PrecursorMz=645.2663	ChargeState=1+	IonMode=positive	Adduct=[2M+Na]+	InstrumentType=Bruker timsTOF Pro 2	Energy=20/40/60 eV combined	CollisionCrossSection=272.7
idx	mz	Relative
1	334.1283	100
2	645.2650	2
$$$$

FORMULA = C16H17N5O2
FRAGMENTS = 334.1283 C16H17N5NaO2+
